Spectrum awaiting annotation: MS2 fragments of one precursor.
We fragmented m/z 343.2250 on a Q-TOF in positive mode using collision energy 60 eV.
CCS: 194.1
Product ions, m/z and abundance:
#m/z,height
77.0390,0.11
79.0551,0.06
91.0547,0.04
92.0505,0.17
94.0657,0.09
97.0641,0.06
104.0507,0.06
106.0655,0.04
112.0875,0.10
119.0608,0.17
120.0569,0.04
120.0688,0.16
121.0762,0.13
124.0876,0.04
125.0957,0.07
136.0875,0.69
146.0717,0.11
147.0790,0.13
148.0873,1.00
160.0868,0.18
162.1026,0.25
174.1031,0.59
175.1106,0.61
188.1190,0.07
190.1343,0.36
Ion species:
[M+H]+
Which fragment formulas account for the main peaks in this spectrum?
174.1031 C10H12N3+; 148.0873 C8H10N3+; 136.0875 C7H10N3+
Loss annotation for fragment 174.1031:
C8H15N3O
Chemical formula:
C18H26N6O
Sum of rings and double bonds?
9
Deduced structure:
C1(O)CC(c2nnc(C(C)C)[nH]2)CC1CNc1cc2c(nn1)CCC2
